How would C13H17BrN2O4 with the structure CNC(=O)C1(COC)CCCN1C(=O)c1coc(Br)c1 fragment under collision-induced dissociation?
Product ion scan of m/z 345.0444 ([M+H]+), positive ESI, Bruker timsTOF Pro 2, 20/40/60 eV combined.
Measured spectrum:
#mz, Rel. Int., assignment
116.9336, 16, C3H2Br+
144.9285, 15, C4H2BrO+
163.0996, 10, C10H13NO+
172.9238, 100, C5H2BrO2+
286.0075, 57, C11H13BrNO3+
313.0186, 12, C12H14BrN2O3+
